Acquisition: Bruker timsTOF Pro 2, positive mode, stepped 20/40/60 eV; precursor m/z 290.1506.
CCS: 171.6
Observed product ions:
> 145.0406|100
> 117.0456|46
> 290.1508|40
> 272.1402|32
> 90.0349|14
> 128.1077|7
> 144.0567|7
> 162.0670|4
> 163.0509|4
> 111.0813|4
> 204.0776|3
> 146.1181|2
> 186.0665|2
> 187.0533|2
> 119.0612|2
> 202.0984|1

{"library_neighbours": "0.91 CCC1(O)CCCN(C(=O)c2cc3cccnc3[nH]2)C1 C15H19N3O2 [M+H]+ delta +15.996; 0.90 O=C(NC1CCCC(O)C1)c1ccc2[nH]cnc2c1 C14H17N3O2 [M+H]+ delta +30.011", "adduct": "[M+H]+", "formula": "C15H19N3O3", "precursor_ion": "C15H20N3O3+", "fragments": "272.1402 C15H18N3O2+, 162.0670 C8H8N3O+, 145.0406 C8H5N2O+, 144.0567 C8H6N3+, 128.1077 C7H14NO+, 117.0456 C7H5N2+, 111.0813 C7H11O+, 90.0349 C6H4N+", "groups": "amide; alcohol; pyridine", "smiles": "O=C(NC(CO)CC1CCCO1)c1cc2cccnc2[nH]1"}
